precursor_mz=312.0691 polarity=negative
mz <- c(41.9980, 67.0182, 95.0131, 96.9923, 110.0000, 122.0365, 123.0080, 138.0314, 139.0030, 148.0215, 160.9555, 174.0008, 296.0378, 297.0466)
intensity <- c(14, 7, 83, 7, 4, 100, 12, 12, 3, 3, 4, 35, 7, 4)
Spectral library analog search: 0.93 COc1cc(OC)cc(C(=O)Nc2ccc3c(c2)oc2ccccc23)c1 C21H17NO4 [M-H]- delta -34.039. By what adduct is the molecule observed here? [M-H]-. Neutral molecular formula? C17H15NO3S. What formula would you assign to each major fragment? 174.0008 C9H4NOS-, 122.0365 C7H6O2-, 41.9980 CNO-. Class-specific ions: 41.9980 = cyanate. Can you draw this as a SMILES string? COc1cc(OC)cc(C(=O)Nc2ccc3sccc3c2)c1. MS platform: Orbitrap ID-X. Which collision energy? NCE 60%.
